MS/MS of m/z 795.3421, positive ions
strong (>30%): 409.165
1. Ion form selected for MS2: [2M+Na]+
2. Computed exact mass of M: 386.1754
3. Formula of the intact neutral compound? C20H23FN4O3
4. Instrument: Bruker timsTOF Pro 2
5. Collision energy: stepped 20/40/60 eV
6. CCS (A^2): 280.8
